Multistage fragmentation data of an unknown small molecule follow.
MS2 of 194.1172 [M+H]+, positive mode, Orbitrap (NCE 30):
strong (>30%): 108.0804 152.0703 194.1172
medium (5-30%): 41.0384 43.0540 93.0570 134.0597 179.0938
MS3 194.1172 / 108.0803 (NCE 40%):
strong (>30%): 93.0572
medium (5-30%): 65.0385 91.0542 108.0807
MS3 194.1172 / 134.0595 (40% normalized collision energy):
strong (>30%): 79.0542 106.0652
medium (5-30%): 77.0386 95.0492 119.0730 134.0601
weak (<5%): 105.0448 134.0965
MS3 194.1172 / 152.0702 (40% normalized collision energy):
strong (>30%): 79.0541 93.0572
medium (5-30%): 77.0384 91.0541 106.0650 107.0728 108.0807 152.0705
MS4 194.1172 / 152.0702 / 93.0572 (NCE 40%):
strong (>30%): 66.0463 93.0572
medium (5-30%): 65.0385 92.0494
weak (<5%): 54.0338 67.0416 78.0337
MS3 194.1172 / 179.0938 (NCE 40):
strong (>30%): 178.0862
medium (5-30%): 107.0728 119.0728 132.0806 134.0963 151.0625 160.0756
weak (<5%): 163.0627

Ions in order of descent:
C11H16NO2+, minus C4H6O2 gives C7H10N+
C11H16NO2+, minus C3H8O gives C8H8NO+
C11H16NO2+, minus C3H6 gives C8H10NO2+, minus C2H3O2 gives C6H7N+
C11H16NO2+, minus CH3 gives C10H13NO2+
- Suggest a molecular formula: C11H15NO2
- Title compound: 2-methyl-3-[(propan-2-yl)amino]benzoic acid
- Can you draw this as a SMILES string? Cc1c(NC(C)C)cccc1C(=O)O
